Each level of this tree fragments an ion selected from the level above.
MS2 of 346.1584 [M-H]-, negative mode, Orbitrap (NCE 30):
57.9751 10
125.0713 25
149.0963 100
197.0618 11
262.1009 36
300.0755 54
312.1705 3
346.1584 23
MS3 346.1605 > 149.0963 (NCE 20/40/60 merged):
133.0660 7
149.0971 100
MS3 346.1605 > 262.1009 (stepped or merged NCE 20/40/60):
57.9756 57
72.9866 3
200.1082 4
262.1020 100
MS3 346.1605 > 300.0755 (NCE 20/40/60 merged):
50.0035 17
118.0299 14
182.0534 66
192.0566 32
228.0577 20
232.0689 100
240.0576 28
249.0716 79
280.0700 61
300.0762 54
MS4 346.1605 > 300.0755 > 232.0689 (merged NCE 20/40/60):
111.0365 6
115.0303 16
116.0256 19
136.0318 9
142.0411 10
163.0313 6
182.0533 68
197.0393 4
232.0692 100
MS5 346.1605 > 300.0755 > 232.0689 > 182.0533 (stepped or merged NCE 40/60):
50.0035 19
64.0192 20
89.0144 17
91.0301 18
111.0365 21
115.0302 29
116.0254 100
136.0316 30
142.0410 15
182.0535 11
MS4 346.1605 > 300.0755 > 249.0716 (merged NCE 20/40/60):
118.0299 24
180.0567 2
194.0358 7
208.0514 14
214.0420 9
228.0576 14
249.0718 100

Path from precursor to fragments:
C18H24N3O2S- -(C8H11N3OS)-> C10H13O-
C18H24N3O2S- -(C5H8O)-> C13H16N3OS-
C18H24N3O2S- -(H14S)-> C18H10N3O2-
Formula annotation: C18H25N3O2S. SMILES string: CCCCC(=O)Nc1nnc(COc2ccc(C(C)(C)C)cc2)s1.
